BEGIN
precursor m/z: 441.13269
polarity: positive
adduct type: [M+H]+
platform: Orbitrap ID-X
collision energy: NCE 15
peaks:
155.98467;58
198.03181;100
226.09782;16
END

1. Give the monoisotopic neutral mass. 440.1251
2. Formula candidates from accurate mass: C22H27Cl2FN2S (-0.4 ppm), C22H21ClN4O4 (+0.6 ppm), C17H30Cl2N4OS2 (+3.6 ppm), C23H16N6O4 (+4.8 ppm); 140 CHNOPSFCl formulas within 5 ppm
3. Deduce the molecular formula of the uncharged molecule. C22H21ClN4O4
4. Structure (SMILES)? CC(C)Oc1ncc(-c2nc(-c3cccc4c3ccn4CCCC(=O)O)no2)cc1Cl
